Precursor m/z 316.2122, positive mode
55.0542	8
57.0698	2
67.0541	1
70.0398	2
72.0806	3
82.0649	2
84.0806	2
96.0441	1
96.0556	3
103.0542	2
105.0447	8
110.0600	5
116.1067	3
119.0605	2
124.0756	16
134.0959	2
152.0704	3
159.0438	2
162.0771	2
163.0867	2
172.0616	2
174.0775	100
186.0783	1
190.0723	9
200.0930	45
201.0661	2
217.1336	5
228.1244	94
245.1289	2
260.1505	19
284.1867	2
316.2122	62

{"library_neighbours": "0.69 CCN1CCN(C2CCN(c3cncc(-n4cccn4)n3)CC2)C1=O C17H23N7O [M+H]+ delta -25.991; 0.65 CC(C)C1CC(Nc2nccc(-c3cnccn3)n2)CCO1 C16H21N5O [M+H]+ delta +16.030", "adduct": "[M+H]+", "formula": "C17H25N5O", "fragments": "228.1244 C12H14N5+; 200.0930 C10H10N5+; 174.0775 C8H8N5+", "smiles": "COC1CCN(c2nnc(-c3ccccn3)n2CC(C)C)CC1", "instrument": "Orbitrap ID-X", "collision_energy": "stepped or merged NCE 20/30/45/60"}
